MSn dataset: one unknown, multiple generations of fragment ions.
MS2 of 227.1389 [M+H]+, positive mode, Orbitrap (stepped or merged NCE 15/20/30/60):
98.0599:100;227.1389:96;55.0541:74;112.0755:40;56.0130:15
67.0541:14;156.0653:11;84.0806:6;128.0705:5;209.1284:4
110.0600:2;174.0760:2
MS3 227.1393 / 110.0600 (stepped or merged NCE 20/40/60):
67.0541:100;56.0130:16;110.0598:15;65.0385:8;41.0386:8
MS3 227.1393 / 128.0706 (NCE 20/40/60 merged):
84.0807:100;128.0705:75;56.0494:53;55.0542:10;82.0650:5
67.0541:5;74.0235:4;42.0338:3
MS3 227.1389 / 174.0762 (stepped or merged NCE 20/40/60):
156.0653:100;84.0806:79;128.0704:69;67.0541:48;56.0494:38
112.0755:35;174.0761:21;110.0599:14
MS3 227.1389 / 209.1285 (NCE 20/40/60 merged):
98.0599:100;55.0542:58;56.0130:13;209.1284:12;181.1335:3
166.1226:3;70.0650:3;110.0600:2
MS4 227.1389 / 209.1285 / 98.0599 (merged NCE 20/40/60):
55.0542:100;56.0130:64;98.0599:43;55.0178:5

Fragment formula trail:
C11H19N2O3+, minus C5H11NO2 gives C6H8NO+
C11H19N2O3+, minus C5H9NO gives C6H10NO2+
C11H19N2O3+, minus H2O gives C11H17N2O2+, minus C6H9NO gives C5H8NO+
{"formula": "C11H18N2O3", "smiles": "O=C(O)C1CCN(C(=O)N2CCCC2)CC1"}
